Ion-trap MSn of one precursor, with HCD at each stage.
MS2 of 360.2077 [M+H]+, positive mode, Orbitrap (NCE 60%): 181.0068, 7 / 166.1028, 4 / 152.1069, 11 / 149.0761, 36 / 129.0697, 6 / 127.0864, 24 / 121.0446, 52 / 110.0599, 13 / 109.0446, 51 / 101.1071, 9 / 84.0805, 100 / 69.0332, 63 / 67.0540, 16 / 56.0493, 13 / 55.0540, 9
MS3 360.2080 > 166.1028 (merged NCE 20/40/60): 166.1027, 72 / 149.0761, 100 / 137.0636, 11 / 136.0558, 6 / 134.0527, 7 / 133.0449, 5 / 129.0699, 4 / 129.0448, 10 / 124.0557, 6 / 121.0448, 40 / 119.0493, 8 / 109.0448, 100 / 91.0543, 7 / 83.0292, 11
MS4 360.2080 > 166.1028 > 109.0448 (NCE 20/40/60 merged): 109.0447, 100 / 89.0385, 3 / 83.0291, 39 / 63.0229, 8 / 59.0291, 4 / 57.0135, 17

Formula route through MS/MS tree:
C20H27FN3O2+ -(C10H14N2O2)-> C10H13FN+ -(C3H7N)-> C7H6F+
formula	C20H26FN3O2
smiles	O=C(NCC1(c2ccc(F)cc2)CC1)NC1CCN(C(=O)C2CC2)CC1
